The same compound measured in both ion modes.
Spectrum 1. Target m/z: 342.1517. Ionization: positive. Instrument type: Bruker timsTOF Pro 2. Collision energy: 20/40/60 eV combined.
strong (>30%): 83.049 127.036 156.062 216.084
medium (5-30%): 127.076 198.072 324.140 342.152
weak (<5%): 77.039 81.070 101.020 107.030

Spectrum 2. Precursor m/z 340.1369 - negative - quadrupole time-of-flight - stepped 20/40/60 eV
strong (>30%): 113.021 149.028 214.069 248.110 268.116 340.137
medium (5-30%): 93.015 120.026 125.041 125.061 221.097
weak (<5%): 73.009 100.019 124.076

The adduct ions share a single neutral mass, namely 341.1444 from 342.1517 as [M+H]+; 341.1442 from 340.1369 as [M-H]-.
Formula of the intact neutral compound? C17H21F2NO4. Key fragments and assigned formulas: from the [M-H]- precursor, 268.116 C14H16F2NO2-; 248.110 C14H15FNO2-; 214.069 C10H10F2NO2-; 149.028 C8H4FNO-; 113.021 C6H3F2-. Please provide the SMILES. O=C(O)CCN(Cc1cccc(F)c1F)C(=O)CC1CCOCC1.
